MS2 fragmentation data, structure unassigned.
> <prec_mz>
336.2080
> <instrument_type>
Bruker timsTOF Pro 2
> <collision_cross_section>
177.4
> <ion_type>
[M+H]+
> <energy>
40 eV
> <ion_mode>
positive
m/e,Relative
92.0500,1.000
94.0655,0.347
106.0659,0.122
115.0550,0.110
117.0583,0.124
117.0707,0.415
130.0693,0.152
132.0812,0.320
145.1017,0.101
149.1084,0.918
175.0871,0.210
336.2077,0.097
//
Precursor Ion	C21H26N3O+
Fragments	149.1084 C9H13N2+, 132.0812 C9H10N+, 117.0707 C9H9+, 94.0655 C6H8N+, 92.0500 C6H6N+
Formula	C21H25N3O
Groups	urea; benzene ring; pyridine
Smiles	Cc1ccccc1C1(CNC(=O)N(Cc2cccnc2)C2CC2)CC1
